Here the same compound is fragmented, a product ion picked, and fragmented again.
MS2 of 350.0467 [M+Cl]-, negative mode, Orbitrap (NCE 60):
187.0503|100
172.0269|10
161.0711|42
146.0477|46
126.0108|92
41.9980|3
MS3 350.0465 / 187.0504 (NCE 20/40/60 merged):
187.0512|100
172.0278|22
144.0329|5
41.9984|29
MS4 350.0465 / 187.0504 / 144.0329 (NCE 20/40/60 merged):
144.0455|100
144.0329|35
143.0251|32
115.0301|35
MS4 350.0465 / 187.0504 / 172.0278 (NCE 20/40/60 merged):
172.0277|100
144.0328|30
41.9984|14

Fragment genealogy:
C16H14Cl2N3O2-, minus C6H7Cl2N gives C10H7N2O2-, minus C2H3O gives C8H4N2O-
C16H14Cl2N3O2-, minus C6H7Cl2N gives C10H7N2O2-, minus CH3 gives C9H4N2O2-
formula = C16H14ClN3O2
smiles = CN1C(=O)Cc2cc(NC(=O)Nc3cccc(Cl)c3)ccc21
